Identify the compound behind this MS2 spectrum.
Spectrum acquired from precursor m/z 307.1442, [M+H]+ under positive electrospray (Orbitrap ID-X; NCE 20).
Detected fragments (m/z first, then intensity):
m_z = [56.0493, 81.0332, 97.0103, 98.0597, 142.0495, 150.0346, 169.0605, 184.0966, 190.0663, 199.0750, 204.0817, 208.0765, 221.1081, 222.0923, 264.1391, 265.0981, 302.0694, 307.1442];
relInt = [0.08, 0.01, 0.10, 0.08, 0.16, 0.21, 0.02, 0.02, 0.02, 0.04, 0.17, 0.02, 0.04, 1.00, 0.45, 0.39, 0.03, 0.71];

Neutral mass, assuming [M+H]+: 307.1442 - 1.0073 = 306.1369 Da.
Mass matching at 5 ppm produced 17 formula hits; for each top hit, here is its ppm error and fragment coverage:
C10H20FN6O2P 0.0 ppm, 51%
C9H16F2N8O2 +1.6 ppm, 51%
C11H22N4O4S +2.4 ppm, 67%
C16H19FN2O3 -3.4 ppm, 96%
C7H21F2N6O3P -3.8 ppm, 78%
Chosen: C16H19FN2O3. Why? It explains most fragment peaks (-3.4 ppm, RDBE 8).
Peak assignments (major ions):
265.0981 C13H14FN2O3+, loss of propene (C3H6)
264.1391 C15H19FNO2+, loss of isocyanic acid (CHNO)
222.0923 C12H13FNO2+, loss of C4H7NO
204.0817 C12H11FNO+, loss of C4H9NO2
150.0346 C8H5FNO+, loss of C8H15NO2
Structural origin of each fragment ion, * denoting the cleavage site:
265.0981 *OC(=O)C1=C(C)N(C)C(=O)NC1c1ccccc1F
264.1391 *C(C(C(=O)OC(C)C)=C(C)N(*)C)c1ccccc1F
150.0346 *C(=O)NC(*)c1ccccc1F
Assigned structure CC1=C(C(=O)OC(C)C)C(c2ccccc2F)NC(=O)N1C; molecular formula C16H19FN2O3.
Without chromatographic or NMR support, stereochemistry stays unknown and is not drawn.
